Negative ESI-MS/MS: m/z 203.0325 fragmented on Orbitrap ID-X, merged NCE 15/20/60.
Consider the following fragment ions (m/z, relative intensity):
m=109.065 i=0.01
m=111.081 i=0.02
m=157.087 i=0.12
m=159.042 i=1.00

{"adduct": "[M-H]-", "neutral_mass": "204.0398", "formula": "C9H7F3O2", "fragments": "159.042 C8H6F3-", "rdbe": "5", "smiles": "O=C(O)Cc1ccc(C(F)(F)F)cc1"}
